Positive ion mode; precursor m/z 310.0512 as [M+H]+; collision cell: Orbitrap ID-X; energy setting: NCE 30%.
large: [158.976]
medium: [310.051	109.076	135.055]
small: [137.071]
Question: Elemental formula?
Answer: C14H13Cl2N3O
Question: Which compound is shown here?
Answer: N-[(2,4-Dichlorophenyl)methyl]-5,6-dimethylpyrimidine-4-carboxamide
Question: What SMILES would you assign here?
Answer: Cc1ncnc(C(=O)NCc2ccc(Cl)cc2Cl)c1C
